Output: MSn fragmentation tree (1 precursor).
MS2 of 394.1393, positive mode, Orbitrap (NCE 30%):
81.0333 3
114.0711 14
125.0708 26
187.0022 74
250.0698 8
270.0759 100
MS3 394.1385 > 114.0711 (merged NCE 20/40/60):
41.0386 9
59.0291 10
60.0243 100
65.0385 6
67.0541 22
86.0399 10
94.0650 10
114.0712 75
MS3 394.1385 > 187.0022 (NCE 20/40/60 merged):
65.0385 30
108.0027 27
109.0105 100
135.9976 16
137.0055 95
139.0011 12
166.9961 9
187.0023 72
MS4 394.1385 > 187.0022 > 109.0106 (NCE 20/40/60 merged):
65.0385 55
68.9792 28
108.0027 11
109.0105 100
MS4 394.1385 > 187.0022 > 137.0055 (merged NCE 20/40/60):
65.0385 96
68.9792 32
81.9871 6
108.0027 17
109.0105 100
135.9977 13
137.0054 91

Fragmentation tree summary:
C19H22F2N3O2S+ -(C11H17N3O)-> C8H5F2OS+ -(C2F2O)-> C6H5S+
C19H22F2N3O2S+ -(C11H17N3O)-> C8H5F2OS+ -(CF2)-> C7H5OS+
Adduct: [M+H]+
Formula: C19H21F2N3O2S
Smiles: Cc1cc(OC2CCCN(C(=O)c3ccccc3SC(F)F)C2)nc(C)n1
